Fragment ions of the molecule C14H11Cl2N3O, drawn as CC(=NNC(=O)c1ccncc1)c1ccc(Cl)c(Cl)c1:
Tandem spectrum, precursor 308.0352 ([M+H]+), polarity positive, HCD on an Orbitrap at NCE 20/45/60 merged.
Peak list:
78.034	4
79.042	26
80.050	39
93.045	6
94.053	3
105.045	16
111.032	4
120.056	4
121.040	48
122.048	2
172.968	2
185.988	2
188.004	2
308.035	100
